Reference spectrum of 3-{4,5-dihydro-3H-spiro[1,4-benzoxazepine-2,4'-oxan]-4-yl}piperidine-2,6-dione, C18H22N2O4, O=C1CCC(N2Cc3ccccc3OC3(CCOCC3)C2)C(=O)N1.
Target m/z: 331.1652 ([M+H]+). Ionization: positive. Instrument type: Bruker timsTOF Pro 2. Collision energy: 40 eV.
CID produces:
225.1243 66 C11H17N2O3+
207.1136 4 C11H15N2O2+
197.1290 23 C10H17N2O2+
195.1133 3 C10H15N2O2+
179.0820 5 C9H11N2O2+
152.1074 13 C9H14NO+
141.0676 3 C6H9N2O2+
129.0670 7 C5H9N2O2+
114.0919 4 C6H12NO+
113.0839 5 C6H11NO+
107.0497 100 C7H7O+
97.0654 49 C6H9O+
84.0451 19 C4H6NO+
82.0658 6 C5H8N+
79.0549 15 C6H7+
77.0393 13 C6H5+
Ion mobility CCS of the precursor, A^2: 175.3
